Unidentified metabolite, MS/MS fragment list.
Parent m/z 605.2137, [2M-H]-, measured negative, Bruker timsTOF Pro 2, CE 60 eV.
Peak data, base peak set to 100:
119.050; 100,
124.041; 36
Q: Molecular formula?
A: C16H17NO5
Q: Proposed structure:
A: C(=O)(NC(C)c1ccc(OCC(=O)O)cc1)c1coc(C)c1
